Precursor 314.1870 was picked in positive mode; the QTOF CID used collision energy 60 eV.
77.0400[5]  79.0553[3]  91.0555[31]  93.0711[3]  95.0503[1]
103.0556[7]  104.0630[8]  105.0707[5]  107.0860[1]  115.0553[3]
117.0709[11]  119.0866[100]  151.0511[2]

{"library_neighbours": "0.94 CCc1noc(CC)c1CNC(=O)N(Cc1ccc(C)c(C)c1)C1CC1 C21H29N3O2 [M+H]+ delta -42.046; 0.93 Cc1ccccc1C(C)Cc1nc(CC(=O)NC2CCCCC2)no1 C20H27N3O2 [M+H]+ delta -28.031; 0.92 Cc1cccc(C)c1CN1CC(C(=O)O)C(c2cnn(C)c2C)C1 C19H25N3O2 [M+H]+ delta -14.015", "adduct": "[M+H]+", "formula": "C18H23N3O2", "diagnostic_ions": "91.0555 = benzyl/tropylium, 77.0400 = phenyl", "rdbe": "9", "smiles": "Cc1ccc(CC(C)NC(=O)c2c(C)c(C)n[nH]c2=O)c(C)c1"}
